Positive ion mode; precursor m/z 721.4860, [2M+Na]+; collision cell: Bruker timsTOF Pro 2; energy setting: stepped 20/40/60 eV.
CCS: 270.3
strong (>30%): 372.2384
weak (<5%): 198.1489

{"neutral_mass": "349.2478", "formula": "C18H31N5O2", "precursor_ion": "C36H62N10NaO4+", "smiles": "CC(c1nnnn1C1CCCCC1)N1CCOCC2(CCOCC2)C1"}
